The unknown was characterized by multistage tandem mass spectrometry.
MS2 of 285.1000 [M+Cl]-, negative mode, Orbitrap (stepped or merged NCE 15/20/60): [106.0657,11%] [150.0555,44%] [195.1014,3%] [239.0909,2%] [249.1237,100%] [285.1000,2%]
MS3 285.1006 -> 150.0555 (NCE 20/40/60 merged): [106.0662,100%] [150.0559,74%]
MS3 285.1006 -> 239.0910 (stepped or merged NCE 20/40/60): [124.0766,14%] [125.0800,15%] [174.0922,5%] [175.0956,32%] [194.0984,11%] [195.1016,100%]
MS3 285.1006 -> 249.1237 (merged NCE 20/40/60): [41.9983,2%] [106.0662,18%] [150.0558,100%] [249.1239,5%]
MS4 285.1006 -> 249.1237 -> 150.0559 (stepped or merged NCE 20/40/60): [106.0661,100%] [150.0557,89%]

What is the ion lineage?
C13H18ClN2O3- -(C5H10ClNO)-> C8H8NO2-
C13H18ClN2O3- -(ClH)-> C13H17N2O3- -(C5H9NO)-> C8H8NO2-
Question: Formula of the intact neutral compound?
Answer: C13H18N2O3
Question: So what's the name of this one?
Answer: 3-[(tert-butylcarbamoyl)amino]-4-methylbenzoic acid
Question: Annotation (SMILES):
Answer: Cc1ccc(C(=O)O)cc1NC(=O)NC(C)(C)C
